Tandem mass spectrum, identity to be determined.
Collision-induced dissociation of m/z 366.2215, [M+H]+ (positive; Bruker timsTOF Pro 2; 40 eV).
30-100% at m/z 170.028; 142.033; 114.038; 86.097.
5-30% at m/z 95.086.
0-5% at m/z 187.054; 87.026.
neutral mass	365.2137
precursor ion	C19H32N3O2S+
fragments	170.028 C7H8NO2S+; 142.033 C6H8NOS+; 114.038 C5H8NS+; 95.086 C7H11+; 86.097 C5H12N+
formula	C19H31N3O2S
rdbe	6
groups	amide, tertiary amine, piperidine, thiazole
smiles	Cc1sc(=O)n(CC(=O)NCC2(N3CCCCC3)CCCCC2)c1C
